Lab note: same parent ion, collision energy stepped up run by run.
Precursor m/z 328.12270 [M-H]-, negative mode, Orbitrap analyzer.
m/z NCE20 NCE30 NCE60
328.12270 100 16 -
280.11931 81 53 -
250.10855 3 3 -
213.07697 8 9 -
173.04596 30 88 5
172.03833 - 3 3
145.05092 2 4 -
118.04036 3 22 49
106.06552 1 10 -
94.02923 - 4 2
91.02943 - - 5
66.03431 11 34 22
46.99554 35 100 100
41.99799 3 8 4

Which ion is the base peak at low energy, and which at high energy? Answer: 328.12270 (C16H18N5OS-) and 46.99554 (CH3S-), respectively.
- Identify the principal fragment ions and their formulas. 280.11931 C15H14N5O-, 173.04596 C8H5N4O-, 118.04036 C6H4N3-, 66.03431 C4H4N-, 46.99554 CH3S-
- Best-fit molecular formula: C16H19N5OS
- Proposed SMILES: C(CC(C(=O)NCc1nnc2ccccn12)n1cccc1)SC
